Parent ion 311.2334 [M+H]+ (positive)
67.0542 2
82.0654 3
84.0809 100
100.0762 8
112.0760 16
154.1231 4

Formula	C17H30N2O3
Fragments	154.1231 C9H16NO+; 112.0760 C6H10NO+; 100.0762 C5H10NO+; 84.0809 C5H10N+; 82.0654 C5H8N+
Diagnostic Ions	84.0809 = tetrahydropyridinium (piperidine type)
Smiles	CCC(C)(C)C(O)C(=O)N1CCCC(C(=O)NCC2CC2)C1
Instrument	Bruker timsTOF Pro 2
Collision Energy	60 eV
Ccs	177.5
